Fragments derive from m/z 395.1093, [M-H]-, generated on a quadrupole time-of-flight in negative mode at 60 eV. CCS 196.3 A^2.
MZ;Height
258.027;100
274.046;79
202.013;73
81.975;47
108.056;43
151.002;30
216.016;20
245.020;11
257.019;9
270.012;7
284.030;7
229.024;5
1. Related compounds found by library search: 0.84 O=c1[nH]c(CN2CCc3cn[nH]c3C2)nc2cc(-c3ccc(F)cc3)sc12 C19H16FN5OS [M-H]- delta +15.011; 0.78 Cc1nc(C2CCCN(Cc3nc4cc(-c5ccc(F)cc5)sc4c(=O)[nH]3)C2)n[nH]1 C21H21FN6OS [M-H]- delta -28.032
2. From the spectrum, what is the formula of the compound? C19H17FN6OS
3. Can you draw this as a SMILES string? O=c1[nH]c(CN2CCCC2c2ncn[nH]2)nc2cc(-c3ccc(F)cc3)sc12
